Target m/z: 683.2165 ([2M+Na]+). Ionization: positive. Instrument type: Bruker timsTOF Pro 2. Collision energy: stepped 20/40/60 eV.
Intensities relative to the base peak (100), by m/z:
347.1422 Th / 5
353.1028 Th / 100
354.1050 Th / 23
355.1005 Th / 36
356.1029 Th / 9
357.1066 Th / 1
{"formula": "C18H19ClN2O2"}
